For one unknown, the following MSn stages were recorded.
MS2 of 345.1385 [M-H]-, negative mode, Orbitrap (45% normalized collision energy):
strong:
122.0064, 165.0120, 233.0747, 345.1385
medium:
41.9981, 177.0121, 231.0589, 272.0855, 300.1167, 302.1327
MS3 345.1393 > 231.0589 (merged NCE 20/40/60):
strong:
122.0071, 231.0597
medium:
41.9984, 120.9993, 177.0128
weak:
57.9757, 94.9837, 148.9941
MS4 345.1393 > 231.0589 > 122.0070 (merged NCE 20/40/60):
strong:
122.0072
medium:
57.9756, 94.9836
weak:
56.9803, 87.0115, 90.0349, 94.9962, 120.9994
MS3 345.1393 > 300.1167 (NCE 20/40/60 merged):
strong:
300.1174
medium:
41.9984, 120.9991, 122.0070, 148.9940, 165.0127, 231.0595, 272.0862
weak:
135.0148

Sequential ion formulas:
C17H21N4O2S- -(C5H10N2O)-> C12H11N2OS- -(C6H7NO)-> C6H4NS-
C17H21N4O2S- -(CH3NO)-> C16H18N3OS-
{"formula": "C17H22N4O2S", "smiles": "NC(=O)C1CCCN1C1CCN(C(=O)c2cc3ccsc3[nH]2)CC1"}
